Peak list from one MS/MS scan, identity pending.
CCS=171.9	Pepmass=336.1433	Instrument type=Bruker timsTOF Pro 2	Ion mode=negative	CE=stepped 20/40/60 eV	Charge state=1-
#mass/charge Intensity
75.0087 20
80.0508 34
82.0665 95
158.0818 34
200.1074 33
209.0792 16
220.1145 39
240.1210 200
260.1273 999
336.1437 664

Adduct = [M-H]-
Precursor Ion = C15H21F3NO4-
Fragments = 260.1273 C13H17F3NO-, 240.1210 C13H16F2NO-, 82.0665 C5H8N-
Formula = C15H22F3NO4
Groups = carboxylic acid; amide; methoxy; pyrrolidine; trifluoromethyl
Smiles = COCC1(C(=O)O)CCCN1C(=O)C1CCCC(C(F)(F)F)C1
